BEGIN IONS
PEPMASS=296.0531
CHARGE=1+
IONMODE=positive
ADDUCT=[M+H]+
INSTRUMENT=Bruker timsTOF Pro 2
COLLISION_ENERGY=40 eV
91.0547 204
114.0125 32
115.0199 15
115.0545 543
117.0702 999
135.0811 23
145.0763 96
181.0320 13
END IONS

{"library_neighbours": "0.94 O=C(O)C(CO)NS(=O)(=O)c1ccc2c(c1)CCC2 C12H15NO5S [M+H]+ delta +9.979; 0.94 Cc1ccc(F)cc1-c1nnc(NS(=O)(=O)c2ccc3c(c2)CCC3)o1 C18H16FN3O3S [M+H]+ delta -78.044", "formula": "C12H13N3O2S2", "fragments": "117.0702 C9H9+; 115.0545 C9H7+; 114.0125 C3H4N3S+; 91.0547 C7H7+", "diagnostic_ions": "91.0547 = benzyl/tropylium", "smiles": "CN(c1nncs1)S(=O)(=O)c1ccc2c(c1)CCC2"}
